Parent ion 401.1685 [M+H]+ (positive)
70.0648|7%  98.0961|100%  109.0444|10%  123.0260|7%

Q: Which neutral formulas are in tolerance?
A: C22H25FN2O2S (-2.1 ppm), C18H28ClF3O4 (-4.0 ppm), C9H25Cl2F3N10 (+4.9 ppm); 68 CHNOPSFCl formulas within 5 ppm
Q: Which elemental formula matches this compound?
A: C22H25FN2O2S
Q: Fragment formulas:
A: 123.0260 C7H7S+; 109.0444 C7H6F+; 98.0961 C6H12N+
Q: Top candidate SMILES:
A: C(Sc1ccccc1)C(=O)N1CCCC(C)(C(=O)NCc2cccc(F)c2)C1
Q: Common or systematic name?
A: N-[(3-FLUOROPHENYL)METHYL]-3-METHYL-1-[2-(PHENYLSULFANYL)ACETYL]PIPERIDINE-3-CARBOXAMIDE
Q: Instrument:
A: Orbitrap ID-X
Q: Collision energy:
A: 60% (normalized)
